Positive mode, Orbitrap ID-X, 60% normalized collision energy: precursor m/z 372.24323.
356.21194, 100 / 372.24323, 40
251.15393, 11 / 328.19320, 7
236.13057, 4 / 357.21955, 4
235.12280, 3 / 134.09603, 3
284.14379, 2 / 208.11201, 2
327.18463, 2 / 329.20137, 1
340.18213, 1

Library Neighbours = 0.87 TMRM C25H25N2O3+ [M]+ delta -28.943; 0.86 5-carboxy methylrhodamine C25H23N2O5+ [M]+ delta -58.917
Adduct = [M]+
Formula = C25H30N3+
Precursor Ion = C25H30N3+
Fragments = 357.21955 C24H27N3+, 356.21194 C24H26N3+, 328.19320 C23H24N2+, 251.15393 C17H19N2+, 236.13057 C16H16N2+
Class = Benzenoids > Benzene and substituted derivatives > Diphenylmethanes
Smiles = CN(C)c1ccc(C(=C2C=CC(=[N+](C)C)C=C2)c2ccc(N(C)C)cc2)cc1
Name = Gentian violet cation
